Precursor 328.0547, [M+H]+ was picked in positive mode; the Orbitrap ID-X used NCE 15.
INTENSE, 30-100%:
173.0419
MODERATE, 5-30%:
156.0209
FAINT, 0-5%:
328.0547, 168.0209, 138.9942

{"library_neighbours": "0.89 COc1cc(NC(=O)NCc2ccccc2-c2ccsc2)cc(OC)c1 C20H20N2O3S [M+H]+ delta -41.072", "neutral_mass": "327.0485", "formula": "C18H14ClNOS", "fragments": "173.0419 C11H9S+; 156.0209 C7H7ClNO+; 138.9942 C7H4ClO+", "smiles": "O=C(NCc1ccccc1-c1ccsc1)c1cccc(Cl)c1"}
